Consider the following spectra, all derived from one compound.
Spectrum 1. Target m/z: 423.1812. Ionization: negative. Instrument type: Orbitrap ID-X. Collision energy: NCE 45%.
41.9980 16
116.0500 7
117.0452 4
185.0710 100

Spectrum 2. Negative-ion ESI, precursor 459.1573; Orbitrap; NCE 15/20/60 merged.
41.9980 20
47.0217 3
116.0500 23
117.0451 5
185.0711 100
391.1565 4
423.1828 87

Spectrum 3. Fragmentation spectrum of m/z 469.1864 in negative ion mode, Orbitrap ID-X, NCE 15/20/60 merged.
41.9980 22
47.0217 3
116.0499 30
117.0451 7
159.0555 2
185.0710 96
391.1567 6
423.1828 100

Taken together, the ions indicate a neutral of 424.1885 from 423.1812 as [M-H]-, 424.1879 from 459.1573 as [M+Cl]-, 424.1882 from 469.1864 as [M+HCOO]-.
1. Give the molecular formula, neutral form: C26H24N4O2
2. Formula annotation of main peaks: from the [M+HCOO]- precursor, 185.0710 C11H9N2O-, 117.0451 C7H5N2-, 116.0499 C8H6N-, 41.9980 CNO-
3. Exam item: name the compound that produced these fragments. N-[1H-benzimidazol-2-yl(phenyl)methyl]-1-(2-methoxyethyl)-1H-indole-2-carboxamide
4. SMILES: COCCn1c(C(=O)NC(c2ccccc2)c2nc3ccccc3[nH]2)cc2ccccc21
